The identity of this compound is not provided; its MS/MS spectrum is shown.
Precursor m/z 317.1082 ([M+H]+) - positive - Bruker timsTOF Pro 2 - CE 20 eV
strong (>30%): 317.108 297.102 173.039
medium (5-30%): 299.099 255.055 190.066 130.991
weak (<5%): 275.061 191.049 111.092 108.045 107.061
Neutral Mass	316.1005
Precursor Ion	C12H18FN4O3S+
Fragments	299.099 C12H16FN4O2S+, 297.102 C12H17N4O3S+, 255.055 C9H11N4O3S+, 130.991 C3H3N2O2S+, 108.045 C6H6NO+
Neutral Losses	H2O (water) to 299.099, FH (hydrogen fluoride) to 297.102
Formula	C12H17FN4O3S
Rdbe	6
Groups	aniline nitrogen; sulfonamide; pyrazole
Smiles	n1cc(S(=O)(=O)Nc2cc(C(C)(C)F)on2)cn1C(C)C
